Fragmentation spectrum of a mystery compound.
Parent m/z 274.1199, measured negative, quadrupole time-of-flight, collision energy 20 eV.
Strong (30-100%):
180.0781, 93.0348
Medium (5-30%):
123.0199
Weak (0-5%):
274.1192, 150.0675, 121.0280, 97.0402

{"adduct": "[M-H]-", "formula": "C14H17N3O3", "rdbe": "8", "smiles": "Cc1n[nH]c(C(=O)NC(C)COc2ccccc2)c1O"}
